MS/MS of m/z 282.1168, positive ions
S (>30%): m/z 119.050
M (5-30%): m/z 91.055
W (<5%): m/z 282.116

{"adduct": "[M+H]+", "neutral_mass": "281.1086", "formula": "C14H19NO3S", "precursor_ion": "C14H20NO3S+", "smiles": "Cc1cccc(C(=O)N2CCS(=O)(=O)C(C)(C)C2)c1", "instrument": "Bruker timsTOF Pro 2", "collision_energy": "20 eV", "ccs": "164.5"}
